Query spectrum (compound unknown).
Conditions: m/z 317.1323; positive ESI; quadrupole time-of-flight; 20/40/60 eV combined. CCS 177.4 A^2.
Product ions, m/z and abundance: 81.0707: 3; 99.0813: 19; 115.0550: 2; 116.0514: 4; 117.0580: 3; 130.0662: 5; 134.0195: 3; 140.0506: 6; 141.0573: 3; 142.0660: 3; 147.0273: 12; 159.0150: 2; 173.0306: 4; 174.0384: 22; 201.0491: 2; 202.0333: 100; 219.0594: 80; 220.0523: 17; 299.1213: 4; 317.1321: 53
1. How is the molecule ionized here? [M+H]+
2. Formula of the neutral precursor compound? C17H20N2O2S
3. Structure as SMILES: O=C(NCC1(C)CCCO1)c1csc(-c2ccccc2C)n1
